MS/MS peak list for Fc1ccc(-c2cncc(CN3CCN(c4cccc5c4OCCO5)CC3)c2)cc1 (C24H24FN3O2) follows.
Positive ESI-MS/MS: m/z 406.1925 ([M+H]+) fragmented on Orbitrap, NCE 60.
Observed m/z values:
mz,intensity,formula
164.0706,5,C9H10NO2+
178.0863,100,C10H12NO2+
185.0637,2,C12H8FN+
186.0716,6,C12H9FN+
188.0872,10,C12H11FN+
